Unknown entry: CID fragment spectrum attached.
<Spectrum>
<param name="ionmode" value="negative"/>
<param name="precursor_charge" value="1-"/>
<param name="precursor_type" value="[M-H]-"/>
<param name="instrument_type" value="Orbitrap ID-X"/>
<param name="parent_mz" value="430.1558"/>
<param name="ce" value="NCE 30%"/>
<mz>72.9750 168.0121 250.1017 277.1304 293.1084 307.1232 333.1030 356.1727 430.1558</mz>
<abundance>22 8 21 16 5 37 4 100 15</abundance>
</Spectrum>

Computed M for [M-H]-: 430.1558 + 1.0073 = 431.1631
Considering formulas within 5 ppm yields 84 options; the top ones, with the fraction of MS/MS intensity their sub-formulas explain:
C12H27ClFN9O3S +0.1 ppm, 100%
C20H25N5O4S +0.8 ppm, 100%
C17H26FN5O5S -1.8 ppm, 100%
Coverage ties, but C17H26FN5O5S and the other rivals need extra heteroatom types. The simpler C20H25N5O4S is right (+0.8 ppm; RDBE 11).
Consistent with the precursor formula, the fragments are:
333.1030 C15H17N4O3S-, loss of C5H7NO
307.1232 C14H19N4O2S-, loss of C6H5NO2
293.1084 C13H17N4O2S-, loss of C7H7NO2
168.0121 C7H6NO2S-, loss of C13H18N4O2
72.9750 C2HOS-, loss of C18H23N5O3
Proposed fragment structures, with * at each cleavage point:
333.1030 *C(=O)CSc1nc(CC(C)(C)C)nc2c1c(=O)n(C)c(=O)n2C
307.1232 *CSc1nc(CC(C)(C)C)nc2c1c(=O)n(C)c(=O)n2C
293.1084 *Sc1nc(CC(C)(C)C)nc2c1c(=O)n(C)c(=O)n2C
168.0121 *SCC(=O)NCc1ccco1
Assigned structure Cn1c(=O)c2c(SCC(=O)NCc3ccco3)nc(CC(C)(C)C)nc2n(C)c1=O; molecular formula C20H25N5O4S.
